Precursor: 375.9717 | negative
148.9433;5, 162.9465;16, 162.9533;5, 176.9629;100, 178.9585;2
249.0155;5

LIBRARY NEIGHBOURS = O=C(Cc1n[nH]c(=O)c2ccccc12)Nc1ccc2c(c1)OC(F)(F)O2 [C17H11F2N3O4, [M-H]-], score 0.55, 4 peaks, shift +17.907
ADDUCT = [M-H]-
CANDIDATE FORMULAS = C8H4ClF4N5O6 (+0.9 ppm), C13H7Cl2F2N3O4 (+2.1 ppm), C21H6Cl2FNO (-5.5 ppm), C14H8Cl2F3N3S (+5.8 ppm), C12H4ClF4N5OS (+7.6 ppm); 140 CHNOPSFCl formulas within 10 ppm
FORMULA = C13H7Cl2F2N3O4
SMILES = O=C(Cn1ncc(Cl)c(Cl)c1=O)Nc1ccc2c(c1)OC(F)(F)O2
INSTRUMENT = Bruker timsTOF Pro 2
COLLISION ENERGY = 40 eV
CCS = 177.4
